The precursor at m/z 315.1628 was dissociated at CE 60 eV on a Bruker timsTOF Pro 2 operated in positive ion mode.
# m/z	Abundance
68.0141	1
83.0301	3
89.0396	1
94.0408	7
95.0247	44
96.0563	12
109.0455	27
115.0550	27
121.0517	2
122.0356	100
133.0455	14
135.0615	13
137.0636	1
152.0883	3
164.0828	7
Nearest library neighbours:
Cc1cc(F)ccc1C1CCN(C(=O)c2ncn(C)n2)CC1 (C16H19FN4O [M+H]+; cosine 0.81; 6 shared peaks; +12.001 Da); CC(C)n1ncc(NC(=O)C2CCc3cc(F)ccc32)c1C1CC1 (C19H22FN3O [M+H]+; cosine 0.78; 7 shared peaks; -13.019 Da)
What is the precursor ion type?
[M+H]+
What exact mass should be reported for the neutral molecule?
314.1543
What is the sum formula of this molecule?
C17H19FN4O
Major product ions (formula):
135.0615 C9H8F+; 133.0455 C9H6F+; 122.0356 C5H4N3O+; 109.0455 C7H6F+; 95.0247 C4H3N2O+
Q: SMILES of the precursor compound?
CC1CNc2c(C(=O)NC3CC3c3ccc(F)cc3)cnn2C1
